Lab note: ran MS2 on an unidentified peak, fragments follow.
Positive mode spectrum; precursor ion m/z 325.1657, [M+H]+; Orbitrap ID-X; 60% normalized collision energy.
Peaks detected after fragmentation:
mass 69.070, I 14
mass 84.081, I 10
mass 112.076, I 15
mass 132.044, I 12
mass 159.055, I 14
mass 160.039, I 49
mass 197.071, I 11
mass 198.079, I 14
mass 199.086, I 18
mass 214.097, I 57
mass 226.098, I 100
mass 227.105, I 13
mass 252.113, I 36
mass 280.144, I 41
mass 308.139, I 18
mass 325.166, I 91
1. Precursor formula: C18H21N4O2+
2. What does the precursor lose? H3N (ammonia) to 308.139, CH3NO (formamide (or NH3 + CO)) to 280.144
3. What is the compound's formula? C18H20N4O2
4. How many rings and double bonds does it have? 11
5. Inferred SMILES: CCc1nc(N2CCC(C(N)=O)CC2)c2oc3ccccc3c2n1
